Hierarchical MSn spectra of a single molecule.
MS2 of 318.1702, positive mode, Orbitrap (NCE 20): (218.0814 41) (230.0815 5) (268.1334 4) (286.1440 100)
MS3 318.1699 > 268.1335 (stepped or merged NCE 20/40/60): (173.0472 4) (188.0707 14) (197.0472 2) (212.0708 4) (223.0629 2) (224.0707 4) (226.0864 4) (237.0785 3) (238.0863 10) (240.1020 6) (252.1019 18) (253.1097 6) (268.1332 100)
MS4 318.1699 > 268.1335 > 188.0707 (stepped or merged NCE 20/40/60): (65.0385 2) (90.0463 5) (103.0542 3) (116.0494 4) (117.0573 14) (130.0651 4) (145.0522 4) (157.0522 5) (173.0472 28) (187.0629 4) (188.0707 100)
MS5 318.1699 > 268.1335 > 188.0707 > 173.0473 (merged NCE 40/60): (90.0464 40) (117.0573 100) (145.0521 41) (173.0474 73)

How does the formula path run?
C18H24NO4+ -(CH6O2)-> C17H18NO2+ -(C6H8)-> C11H10NO2+ -(CH3)-> C10H7NO2+
{"adduct": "[M+H]+", "formula": "C18H23NO4", "name": "Haplophyllidine", "smiles": "c1(OC)c2c(nc3occc13)C(CC=C(C)C)(OC)C(O)CC2", "main_family": "Rutaceae"}
